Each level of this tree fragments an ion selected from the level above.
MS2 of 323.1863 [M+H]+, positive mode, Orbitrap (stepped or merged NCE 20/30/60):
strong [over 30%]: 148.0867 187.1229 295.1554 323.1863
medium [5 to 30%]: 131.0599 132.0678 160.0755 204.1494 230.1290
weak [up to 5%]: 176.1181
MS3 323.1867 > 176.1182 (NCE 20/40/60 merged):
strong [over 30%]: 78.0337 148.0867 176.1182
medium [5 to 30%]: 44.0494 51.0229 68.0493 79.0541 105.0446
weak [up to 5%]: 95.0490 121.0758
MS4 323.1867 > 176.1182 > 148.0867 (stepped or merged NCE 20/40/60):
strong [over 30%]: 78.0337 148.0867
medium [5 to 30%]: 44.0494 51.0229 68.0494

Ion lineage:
C19H23N4O+ -(C9H9NO)-> C10H14N3+ -(C2H4)-> C8H10N3+
Q: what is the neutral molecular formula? C19H22N4O
Translate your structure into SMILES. O=c1cccc2n1CC1CC2CN(c2cc(C3CCC3)ncn2)C1
